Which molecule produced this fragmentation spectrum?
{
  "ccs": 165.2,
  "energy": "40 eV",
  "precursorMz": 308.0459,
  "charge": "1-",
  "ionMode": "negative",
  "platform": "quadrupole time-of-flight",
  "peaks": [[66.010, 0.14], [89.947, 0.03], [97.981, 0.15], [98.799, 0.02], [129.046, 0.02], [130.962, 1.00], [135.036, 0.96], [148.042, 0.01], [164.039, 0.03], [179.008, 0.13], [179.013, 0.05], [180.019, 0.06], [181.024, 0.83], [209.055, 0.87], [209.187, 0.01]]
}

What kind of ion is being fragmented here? [M-H]-
Chemical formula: C12H12FN5S2
Structure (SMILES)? c12cccc(F)c1nc(CSc1nnc(N)s1)n2CC
